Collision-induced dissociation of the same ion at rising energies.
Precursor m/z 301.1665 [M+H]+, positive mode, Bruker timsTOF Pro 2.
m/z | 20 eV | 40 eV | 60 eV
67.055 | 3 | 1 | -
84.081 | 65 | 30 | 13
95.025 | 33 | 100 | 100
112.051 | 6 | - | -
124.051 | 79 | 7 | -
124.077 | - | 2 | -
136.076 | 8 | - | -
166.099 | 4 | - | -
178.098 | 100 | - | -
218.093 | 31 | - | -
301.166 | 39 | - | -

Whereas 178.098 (C9H12N3O+) is the most intense fragment under gentle conditions, 95.025 (C4H3N2O+) prevails under harsh ones.
{"fragments": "178.098 C9H12N3O+; 124.051 C5H6N3O+; 95.025 C4H3N2O+; 84.081 C5H10N+", "formula": "C16H20N4O2", "smiles": "COc1cccc(NC2CCN(C(=O)c3cc[nH]n3)CC2)c1"}
